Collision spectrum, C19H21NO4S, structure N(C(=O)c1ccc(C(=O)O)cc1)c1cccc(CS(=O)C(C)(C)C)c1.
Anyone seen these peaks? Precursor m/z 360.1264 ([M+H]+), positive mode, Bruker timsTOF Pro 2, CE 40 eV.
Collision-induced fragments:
mz,intensity
132.0453,56
132.0491,13
149.0242,36
149.0271,14
163.0390,9
192.0780,15
192.0818,11
192.0849,14
208.0704,8
208.0780,12
236.0702,8
254.0803,100
Collision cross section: 187.2
